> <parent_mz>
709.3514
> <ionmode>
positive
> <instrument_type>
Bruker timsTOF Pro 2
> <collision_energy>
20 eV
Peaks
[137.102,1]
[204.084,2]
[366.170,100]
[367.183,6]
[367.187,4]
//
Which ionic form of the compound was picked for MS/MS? [2M+Na]+. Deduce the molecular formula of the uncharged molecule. C18H22FN5O. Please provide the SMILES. CN(CC1CC(F)CN1Cc1cncnc1)C(=O)c1ncccc1C.
